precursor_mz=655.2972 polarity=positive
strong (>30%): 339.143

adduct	[2M+Na]+
neutral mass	316.1535
formula	C16H20N4O3
precursor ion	C32H40N8NaO6+
fragments	339.143 C16H20N4NaO3+
instrument	Bruker timsTOF Pro 2
collision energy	40 eV
ccs	239.1
